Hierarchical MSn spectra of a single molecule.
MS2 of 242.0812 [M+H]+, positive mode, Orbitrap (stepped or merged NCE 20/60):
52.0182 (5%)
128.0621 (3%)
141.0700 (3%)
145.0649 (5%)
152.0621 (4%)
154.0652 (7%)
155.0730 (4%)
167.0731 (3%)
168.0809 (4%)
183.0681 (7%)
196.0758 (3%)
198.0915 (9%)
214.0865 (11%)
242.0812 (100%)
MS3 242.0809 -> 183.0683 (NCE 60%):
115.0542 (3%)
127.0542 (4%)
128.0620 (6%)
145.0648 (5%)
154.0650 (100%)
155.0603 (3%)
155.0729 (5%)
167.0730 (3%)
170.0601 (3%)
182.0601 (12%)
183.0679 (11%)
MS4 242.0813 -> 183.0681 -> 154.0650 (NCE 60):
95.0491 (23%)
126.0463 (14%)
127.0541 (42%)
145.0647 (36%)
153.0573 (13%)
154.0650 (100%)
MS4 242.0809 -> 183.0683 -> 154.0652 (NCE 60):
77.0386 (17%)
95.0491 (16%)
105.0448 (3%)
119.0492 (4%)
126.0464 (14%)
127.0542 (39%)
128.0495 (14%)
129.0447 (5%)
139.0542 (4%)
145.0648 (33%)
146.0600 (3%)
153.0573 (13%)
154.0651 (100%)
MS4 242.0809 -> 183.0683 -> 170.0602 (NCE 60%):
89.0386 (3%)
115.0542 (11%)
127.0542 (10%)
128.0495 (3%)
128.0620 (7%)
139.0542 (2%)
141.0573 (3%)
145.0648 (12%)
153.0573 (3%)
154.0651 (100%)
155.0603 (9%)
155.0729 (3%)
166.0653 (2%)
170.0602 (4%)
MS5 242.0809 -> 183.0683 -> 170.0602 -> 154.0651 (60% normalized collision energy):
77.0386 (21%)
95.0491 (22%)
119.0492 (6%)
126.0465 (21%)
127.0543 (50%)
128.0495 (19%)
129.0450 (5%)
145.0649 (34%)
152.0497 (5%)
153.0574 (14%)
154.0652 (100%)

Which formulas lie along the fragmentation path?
C14H12NO3+ -(C2H3O2)-> C12H9NO+ -(CHO)-> C11H8N+
C14H12NO3+ -(C2H3O2)-> C12H9NO+ -(CHO)-> C11H8N+
C14H12NO3+ -(C2H3O2)-> C12H9NO+ -(CH)-> C11H8NO+ -(O)-> C11H8N+
{"formula": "C14H11NO3", "smiles": "O=C(O)c1cncc(-c2ccc3c(c2)CCO3)c1"}
